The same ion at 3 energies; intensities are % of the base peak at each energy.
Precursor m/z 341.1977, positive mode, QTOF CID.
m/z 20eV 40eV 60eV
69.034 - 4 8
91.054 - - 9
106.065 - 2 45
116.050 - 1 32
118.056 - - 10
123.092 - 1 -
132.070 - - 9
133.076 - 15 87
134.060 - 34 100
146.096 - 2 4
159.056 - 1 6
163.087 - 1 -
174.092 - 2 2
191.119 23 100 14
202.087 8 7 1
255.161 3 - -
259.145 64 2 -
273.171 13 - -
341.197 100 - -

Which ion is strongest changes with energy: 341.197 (C19H25N4O2+) at the low end, 134.060 (C8H8NO+) at the high end.
Question: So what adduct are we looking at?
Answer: [M+H]+
Question: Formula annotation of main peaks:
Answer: 273.171 C15H21N4O+, 259.145 C15H19N2O2+, 191.119 C11H15N2O+, 134.060 C8H8NO+, 133.076 C8H9N2+, 116.050 C8H6N+, 106.065 C7H8N+
Question: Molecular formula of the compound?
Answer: C19H24N4O2
Question: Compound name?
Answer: N-[3-(2-methyl-1H-imidazol-1-yl)propyl]-2-(N-methylcyclopropaneamido)benzamide
Question: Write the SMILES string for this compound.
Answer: Cc1nccn1CCCNC(=O)c1ccccc1N(C)C(=O)C1CC1
